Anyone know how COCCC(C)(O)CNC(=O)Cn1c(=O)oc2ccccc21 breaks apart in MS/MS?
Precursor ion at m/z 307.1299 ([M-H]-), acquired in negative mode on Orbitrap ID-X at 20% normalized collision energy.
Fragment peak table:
92.050 2
120.045 10
148.040 100
158.081 10
161.071 4
307.129 59
